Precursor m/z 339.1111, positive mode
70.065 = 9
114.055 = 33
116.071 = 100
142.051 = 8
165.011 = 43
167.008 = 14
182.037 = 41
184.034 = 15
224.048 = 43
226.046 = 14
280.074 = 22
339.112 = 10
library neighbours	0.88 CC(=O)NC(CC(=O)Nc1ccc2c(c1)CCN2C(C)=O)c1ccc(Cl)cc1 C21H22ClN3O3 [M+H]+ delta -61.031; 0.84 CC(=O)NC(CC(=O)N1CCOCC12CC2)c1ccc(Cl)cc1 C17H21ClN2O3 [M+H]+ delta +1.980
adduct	[M+H]+
candidate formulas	C11H16F2N4O6 (+0.1 ppm), C16H19ClN2O4 (+1.4 ppm), C8H17F3N4O7 (-3.3 ppm), C9H21F3N4O2S2 (-5.9 ppm); 82 CHNOPSFCl formulas within 10 ppm
formula	C16H19ClN2O4
precursor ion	C16H20ClN2O4+
smiles	CC(=O)NC(CC(=O)N1CCCC1C(=O)O)c1ccc(Cl)cc1
instrument	Bruker timsTOF Pro 2
collision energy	20 eV
ccs	176.2
